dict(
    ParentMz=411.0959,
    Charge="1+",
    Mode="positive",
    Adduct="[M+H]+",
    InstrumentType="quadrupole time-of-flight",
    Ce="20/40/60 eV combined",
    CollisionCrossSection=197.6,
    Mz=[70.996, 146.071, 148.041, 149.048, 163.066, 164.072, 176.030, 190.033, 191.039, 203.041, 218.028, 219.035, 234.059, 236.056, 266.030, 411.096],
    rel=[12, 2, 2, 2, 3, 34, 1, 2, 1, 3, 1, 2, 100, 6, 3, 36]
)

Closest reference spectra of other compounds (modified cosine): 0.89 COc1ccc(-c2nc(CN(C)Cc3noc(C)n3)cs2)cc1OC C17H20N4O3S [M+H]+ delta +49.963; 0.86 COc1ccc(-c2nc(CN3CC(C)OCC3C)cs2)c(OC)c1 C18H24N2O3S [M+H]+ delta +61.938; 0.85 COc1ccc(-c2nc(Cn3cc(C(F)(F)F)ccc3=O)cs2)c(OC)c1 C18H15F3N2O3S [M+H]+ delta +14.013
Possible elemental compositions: C20H15F5N2S (+2.5 ppm), C20H18N4O2S2 (+3.7 ppm), C30H15Cl (+5.8 ppm), C16H20F2O8S (+9.6 ppm); 245 CHNOPSFCl formulas within 10 ppm
Identify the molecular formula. C20H18N4O2S2
Which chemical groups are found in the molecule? methoxy; thioether; benzene ring; thiazole
Annotated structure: COc1ccc(-c2nc(CSc3ncn(-c4ccccc4)n3)cs2)cc1OC
